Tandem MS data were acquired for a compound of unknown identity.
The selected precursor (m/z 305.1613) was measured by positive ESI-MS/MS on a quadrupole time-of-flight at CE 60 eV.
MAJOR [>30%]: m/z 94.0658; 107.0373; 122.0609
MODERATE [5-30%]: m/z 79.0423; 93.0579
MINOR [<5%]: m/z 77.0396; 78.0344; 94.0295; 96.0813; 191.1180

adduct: [M+H]+
neutral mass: 304.1535
precursor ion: C15H21N4O3+
fragments: 122.0609 C7H8NO+; 94.0658 C6H8N+; 94.0295 C5H4NO+; 93.0579 C6H7N+; 79.0423 C5H5N+
formula: C15H20N4O3
rdbe: 8
groups: amide; pyrazole
smiles: CCc1[nH]ccc1C(=O)NC1COCC1Oc1cnn(C)c1
